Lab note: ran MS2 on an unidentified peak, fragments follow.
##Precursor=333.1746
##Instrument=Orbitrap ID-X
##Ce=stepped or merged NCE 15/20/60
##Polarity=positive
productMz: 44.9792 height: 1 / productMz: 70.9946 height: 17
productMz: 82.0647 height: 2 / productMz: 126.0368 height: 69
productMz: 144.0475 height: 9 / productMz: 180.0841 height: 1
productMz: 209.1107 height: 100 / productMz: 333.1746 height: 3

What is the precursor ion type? [M+H]+. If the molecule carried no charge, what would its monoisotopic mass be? 332.1671. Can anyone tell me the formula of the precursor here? C17H25N4OS+. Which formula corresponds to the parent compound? C17H24N4OS. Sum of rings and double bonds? 8. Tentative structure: CCc1nc(CN2CCCCC2c2nnc(C3CCC3)o2)cs1.
